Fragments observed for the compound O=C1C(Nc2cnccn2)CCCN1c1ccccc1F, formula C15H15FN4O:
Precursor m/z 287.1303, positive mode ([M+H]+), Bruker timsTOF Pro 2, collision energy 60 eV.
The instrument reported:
Dominant (>30%): [122.0405 [C7H5FN+],164.0874 [C10H11FN+],95.0296 [C6H4F+]]
Intermediate (5-30%): [79.0295 [C4H3N2+],162.0717 [C10H9FN+],148.0551 [C9H7FN+],102.0342 [C7H4N+],133.0639,109.0451 [C7H6F+],75.0235]
Minor (<5%): [132.0560 [C7H6N3+],149.0631 [C9H8FN+],136.0559 [C8H7FN+],148.0876,120.0558 [C6H6N3+],130.0399 [C7H4N3+]]
Collision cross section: 164.5
